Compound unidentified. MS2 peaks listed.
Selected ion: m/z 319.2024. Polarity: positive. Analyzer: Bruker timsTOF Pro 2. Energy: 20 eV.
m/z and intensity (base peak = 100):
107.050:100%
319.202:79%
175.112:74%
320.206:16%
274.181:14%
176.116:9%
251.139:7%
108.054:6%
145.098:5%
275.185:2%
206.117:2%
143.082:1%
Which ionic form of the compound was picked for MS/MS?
[M+H]+
Theoretical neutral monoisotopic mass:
318.1943
Composition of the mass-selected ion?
C18H27N2O3+
Exercise: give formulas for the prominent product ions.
274.181 C17H24NO2+, 175.112 C12H15O+, 107.050 C7H7O+
Annotate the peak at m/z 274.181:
C17H24NO2+
Losses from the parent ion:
CH3NO (formamide (or NH3 + CO)) to 274.181
Determine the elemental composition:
C18H26N2O3
From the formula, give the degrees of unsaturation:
7
Which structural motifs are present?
amide, methoxy, tertiary amine, benzene ring, pyrrolidine
Structure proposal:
COC1CC(C(N)=O)N(Cc2ccccc2OC2CCCC2)C1
